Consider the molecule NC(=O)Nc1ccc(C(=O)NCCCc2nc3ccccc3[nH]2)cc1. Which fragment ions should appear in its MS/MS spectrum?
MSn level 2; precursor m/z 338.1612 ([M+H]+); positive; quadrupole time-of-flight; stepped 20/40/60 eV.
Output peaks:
[92.050 20]|[120.045 61]|[146.024 18]|[159.092 28]|[163.051 40]|[176.119 9]|[321.135 3]|[338.162 100]
CCS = 189.6
